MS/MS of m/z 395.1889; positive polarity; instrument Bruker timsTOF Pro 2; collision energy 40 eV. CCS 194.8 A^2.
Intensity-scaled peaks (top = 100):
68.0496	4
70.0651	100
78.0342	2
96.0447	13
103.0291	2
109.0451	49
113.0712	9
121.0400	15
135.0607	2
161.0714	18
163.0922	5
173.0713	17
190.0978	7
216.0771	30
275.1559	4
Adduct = [M+H]+
Formula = C22H23FN4O2
Smiles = N#Cc1ccc(OC2CCN(C(=O)NCC3(c4ccccc4F)CCC3)C2)nc1
